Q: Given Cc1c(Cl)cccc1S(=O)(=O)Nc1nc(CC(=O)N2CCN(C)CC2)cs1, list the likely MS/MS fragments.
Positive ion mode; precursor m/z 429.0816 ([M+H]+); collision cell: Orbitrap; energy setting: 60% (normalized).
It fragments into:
TALL, > 30 % at m/z 140.004, 101.107 [C5H13N2+], 82.065 [C5H8N+], 114.024 [C4H6N2S+], 83.073 [C5H9N+], 58.065 [C3H8N+].
MEDIUM, 5–30 % at m/z 70.065 [C4H8N+], 183.046, 141.011 [C5H5N2OS+], 125.015 [C7H6Cl+], 98.084 [C5H10N2+], 113.017 [C4H5N2S+], 99.091 [C5H11N2+], 42.034 [C2H4N+], 84.998 [C3H3NS+], 153.021, 188.977 [C7H6ClO2S+], 143.026, 158.038, 112.009 [C4H4N2S+].
